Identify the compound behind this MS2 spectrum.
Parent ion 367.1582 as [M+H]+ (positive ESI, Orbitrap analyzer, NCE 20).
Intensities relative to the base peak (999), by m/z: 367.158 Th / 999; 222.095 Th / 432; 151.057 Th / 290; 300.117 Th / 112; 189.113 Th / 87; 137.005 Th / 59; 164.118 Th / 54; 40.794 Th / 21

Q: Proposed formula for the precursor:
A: C20H23N4OS+
Q: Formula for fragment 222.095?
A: C12H16NOS+
Q: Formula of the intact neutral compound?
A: C20H22N4OS
Q: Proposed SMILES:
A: O=C(NCCn1cc(-c2cccnc2)cn1)C1(c2cccs2)CCCC1
